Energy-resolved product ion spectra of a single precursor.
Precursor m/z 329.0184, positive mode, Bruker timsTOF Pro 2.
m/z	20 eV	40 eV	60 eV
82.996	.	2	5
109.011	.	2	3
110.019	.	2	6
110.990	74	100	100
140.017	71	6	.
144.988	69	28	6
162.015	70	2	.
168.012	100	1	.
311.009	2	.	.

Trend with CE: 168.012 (C7H6NO2S+) dominant early, 110.990 (C5H3OS+) dominant late.
{"adduct": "[M+H]+", "formula": "C13H13ClN2O2S2", "smiles": "O=C(CNC(=O)c1cccs1)NCCc1ccc(Cl)s1"}
